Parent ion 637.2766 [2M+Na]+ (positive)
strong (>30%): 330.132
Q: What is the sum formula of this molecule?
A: C16H21NO5
Q: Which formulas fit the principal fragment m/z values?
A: 330.132 C16H21NNaO5+
Q: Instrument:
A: Bruker timsTOF Pro 2
Q: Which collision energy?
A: 40 eV
Q: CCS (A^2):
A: 240.5
